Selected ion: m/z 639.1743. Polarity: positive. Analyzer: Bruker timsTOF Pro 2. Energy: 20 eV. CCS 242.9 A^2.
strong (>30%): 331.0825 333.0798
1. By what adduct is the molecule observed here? [2M+Na]+
2. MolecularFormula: C15H17ClN2O3
